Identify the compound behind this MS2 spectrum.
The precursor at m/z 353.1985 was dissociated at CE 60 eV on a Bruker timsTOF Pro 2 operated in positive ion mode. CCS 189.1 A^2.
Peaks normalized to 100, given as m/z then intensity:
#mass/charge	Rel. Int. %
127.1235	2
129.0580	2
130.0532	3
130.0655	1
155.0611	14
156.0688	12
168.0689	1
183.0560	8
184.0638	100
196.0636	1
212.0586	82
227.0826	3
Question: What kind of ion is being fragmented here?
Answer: [M+H]+
Question: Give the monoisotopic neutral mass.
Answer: 352.1899
Question: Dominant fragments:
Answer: 212.0586 C12H8N2O2+, 184.0638 C11H8N2O+, 183.0560 C11H7N2O+, 156.0688 C10H8N2+, 155.0611 C10H7N2+
Question: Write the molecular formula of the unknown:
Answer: C20H24N4O2
Question: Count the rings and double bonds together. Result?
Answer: 11
Question: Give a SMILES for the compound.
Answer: COc1ccccc1Nc1ncccc1C(=O)N1CCN2CCCC2C1
